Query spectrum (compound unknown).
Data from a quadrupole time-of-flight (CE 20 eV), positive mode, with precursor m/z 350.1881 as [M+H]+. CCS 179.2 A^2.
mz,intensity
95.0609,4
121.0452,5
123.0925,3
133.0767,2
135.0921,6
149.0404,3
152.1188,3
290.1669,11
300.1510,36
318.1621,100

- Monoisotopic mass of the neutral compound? 349.1802
- Precursor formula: C18H25FN3O3+
- Fragment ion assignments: 318.1621 C17H21FN3O2+, 300.1510 C17H19FN3O+, 290.1669 C16H21FN3O+, 149.0404 C9H6FO+, 135.0921 C8H11N2+, 121.0452 C8H6F+, 95.0609 C5H7N2+
- Assignment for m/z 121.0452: C8H6F+
- Which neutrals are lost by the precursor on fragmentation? CH4O (methanol) to 318.1621
- Which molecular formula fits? C18H24FN3O3
- Count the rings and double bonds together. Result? 8
- Which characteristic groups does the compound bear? amide; alcohol; methoxy; benzene ring; pyrazole; aryl fluoride
- Enter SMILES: COC(C)(C(=O)NCC(CO)Cc1cnn(C)c1)c1ccccc1F
